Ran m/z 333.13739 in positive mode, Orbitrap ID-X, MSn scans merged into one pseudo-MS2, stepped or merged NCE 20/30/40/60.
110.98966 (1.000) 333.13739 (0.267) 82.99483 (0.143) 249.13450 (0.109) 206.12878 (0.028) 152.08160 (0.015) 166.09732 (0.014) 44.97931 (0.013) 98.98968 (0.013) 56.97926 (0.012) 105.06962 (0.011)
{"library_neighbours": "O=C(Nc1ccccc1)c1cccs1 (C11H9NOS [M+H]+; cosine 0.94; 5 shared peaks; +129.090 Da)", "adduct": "[M+H]+", "neutral_mass": "332.1307", "formula": "C16H20N4O2S", "smiles": "Cn1nc(C2CCN(C(=O)c3cccs3)CC2)n(C2CC2)c1=O"}
